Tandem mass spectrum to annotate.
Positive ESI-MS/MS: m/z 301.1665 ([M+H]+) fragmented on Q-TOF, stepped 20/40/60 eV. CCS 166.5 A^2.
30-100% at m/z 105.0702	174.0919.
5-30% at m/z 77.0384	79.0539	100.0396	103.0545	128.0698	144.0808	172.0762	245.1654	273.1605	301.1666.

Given [M+H]+, one obtains M = 301.1665 - 1.0073 = 300.1592 Da.
At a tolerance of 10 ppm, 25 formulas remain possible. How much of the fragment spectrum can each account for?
C16H20N4O2 +2.0 ppm, 100%
C11H21ClN8 +4.8 ppm, 83%
C9H17FN10O +7.1 ppm, 85%
The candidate C16H20N4O2 wins on explained fragment intensity; error +2.0 ppm, RDBE 9.
MS2 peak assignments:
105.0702 C8H9+, loss of C8H12N4O2
103.0545 C8H7+, loss of C8H14N4O2
100.0396 C4H6NO2+, loss of C12H15N3
79.0539 C6H7+, loss of C10H14N4O2
77.0384 C6H5+, loss of C10H16N4O2; phenyl
Substructure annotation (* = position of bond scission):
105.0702 *CCc1ccccc1
103.0545 *CCc1ccccc1
79.0539 *c1ccccc1
77.0384 *c1ccccc1
Which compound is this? 4-(3-methoxypyrrolidine-1-carbonyl)-1-(2-phenylethyl)-1H-1,2,3-triazole, C16H20N4O2, SMILES c1ccccc1CCn1cc(C(=O)N2CCC(OC)C2)nn1.
